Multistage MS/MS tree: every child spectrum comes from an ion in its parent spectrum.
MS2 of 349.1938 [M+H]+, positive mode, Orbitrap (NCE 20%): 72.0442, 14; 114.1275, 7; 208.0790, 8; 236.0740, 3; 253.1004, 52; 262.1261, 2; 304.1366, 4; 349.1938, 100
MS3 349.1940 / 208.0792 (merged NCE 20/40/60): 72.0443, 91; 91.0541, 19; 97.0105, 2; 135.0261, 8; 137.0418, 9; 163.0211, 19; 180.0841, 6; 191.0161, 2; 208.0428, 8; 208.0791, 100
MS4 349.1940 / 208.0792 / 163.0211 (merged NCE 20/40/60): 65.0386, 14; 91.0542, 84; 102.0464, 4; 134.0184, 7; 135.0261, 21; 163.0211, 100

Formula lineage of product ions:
C19H29N2O2S+, minus C8H15NO gives C11H14NOS+, minus C2H7N gives C9H7OS+
Q: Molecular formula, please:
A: C19H28N2O2S
Q: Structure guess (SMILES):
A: CN(C)C(=O)c1cc2c(s1)CCC(C(=O)NC1CCCCCC1)C2
Q: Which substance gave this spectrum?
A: N5-CYCLOHEPTYL-N2,N2-DIMETHYL-4,5,6,7-TETRAHYDRO-1-BENZOTHIOPHENE-2,5-DICARBOXAMIDE
